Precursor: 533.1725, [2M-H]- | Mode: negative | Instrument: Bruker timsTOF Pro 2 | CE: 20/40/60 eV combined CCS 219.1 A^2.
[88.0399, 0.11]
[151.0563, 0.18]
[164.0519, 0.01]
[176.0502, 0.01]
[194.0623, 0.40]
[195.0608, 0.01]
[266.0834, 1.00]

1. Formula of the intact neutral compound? C13H14FNO4
2. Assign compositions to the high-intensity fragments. 266.0834 C13H13FNO4-, 194.0623 C10H9FNO2-, 151.0563 C9H8FO-, 88.0399 C3H6NO2-
3. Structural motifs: carboxylic acid; amide; benzene ring; aryl fluoride
4. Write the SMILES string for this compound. O=C(O)CCNC(=O)C1COc2ccc(F)cc2C1
